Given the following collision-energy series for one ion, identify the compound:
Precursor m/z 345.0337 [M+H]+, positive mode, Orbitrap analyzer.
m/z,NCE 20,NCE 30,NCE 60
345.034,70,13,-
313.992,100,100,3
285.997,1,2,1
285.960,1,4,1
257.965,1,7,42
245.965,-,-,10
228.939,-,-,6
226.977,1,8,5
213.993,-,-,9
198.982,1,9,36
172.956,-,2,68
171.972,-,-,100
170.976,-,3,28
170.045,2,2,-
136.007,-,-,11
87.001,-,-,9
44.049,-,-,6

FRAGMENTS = 313.992 C12H10Cl2N3OS+; 257.965 C9H6Cl2N3S+; 245.965 C8H6Cl2N3S+
FORMULA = C13H14Cl2N4OS
SMILES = CCn1c(SCC(=O)NC)nnc1-c1ccc(Cl)cc1Cl
NAME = 2-{[5-(2,4-dichlorophenyl)-4-ethyl-4H-1,2,4-triazol-3-yl]sulfanyl}-N-methylacetamide
